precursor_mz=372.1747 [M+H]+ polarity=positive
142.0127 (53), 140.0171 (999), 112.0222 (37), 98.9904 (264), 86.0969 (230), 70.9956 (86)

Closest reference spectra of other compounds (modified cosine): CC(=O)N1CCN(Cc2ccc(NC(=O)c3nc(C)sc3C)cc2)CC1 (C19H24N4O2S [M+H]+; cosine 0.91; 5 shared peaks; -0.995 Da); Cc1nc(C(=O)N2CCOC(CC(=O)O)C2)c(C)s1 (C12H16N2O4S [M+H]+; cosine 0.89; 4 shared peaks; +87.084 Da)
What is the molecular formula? C20H25N3O2S
Which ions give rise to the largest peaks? 140.0171 C6H6NOS+, 112.0222 C5H6NS+, 86.0969 C5H12N+
Give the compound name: 2,5-dimethyl-N-[1-oxo-3-phenyl-1-(piperidin-1-yl)propan-2-yl]-1,3-thiazole-4-carboxamide
Top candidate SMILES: Cc1nc(C(=O)NC(Cc2ccccc2)C(=O)N2CCCCC2)c(C)s1
MS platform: Bruker timsTOF Pro 2
Collision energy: 60 eV
CCS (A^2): 190.1
